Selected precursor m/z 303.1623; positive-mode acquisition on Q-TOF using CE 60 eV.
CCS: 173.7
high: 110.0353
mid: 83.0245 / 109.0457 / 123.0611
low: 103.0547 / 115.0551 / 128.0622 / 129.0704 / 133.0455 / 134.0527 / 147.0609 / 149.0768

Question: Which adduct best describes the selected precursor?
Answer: [M+H]+
Question: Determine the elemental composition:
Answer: C16H19FN4O
Question: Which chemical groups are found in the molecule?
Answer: amide, benzene ring, piperidine, aryl fluoride
Question: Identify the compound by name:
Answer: 4-(4-fluoro-2-methylphenyl)-1-(1-methyl-1H-1,2,4-triazole-3-carbonyl)piperidine
Question: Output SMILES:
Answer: Cc1cc(F)ccc1C1CCN(C(=O)c2ncn(C)n2)CC1
